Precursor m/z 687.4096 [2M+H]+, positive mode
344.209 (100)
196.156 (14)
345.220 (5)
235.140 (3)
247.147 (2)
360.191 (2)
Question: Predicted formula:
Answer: C18H25N5O2
Question: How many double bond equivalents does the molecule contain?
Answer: 9
Question: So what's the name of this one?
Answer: 1-{4-[(5-ethyl-1H-1,2,4-triazol-3-yl)methyl]piperazin-1-yl}-2-(4-methoxyphenyl)ethan-1-one
Question: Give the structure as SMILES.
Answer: CCc1nc(CN2CCN(C(=O)Cc3ccc(OC)cc3)CC2)n[nH]1
Question: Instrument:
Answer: Bruker timsTOF Pro 2
Question: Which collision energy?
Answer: 40 eV
Question: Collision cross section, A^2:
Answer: 259.6
